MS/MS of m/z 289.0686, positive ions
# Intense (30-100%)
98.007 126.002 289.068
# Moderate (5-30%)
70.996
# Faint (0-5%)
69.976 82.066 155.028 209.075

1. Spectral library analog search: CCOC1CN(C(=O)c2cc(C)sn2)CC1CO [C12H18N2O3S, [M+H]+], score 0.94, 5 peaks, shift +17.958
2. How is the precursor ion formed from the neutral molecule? [M+H]+
3. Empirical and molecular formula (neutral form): C11H16N2O3S2
4. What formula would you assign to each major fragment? 155.028 C6H7N2OS+, 126.002 C5H4NOS+, 98.007 C4H4NS+, 70.996 C3H3S+
5. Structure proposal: Cc1cc(C(=O)N2CCC(CS(C)(=O)=O)C2)ns1
6. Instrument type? Bruker timsTOF Pro 2
7. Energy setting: 20/40/60 eV combined
8. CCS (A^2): 159.1
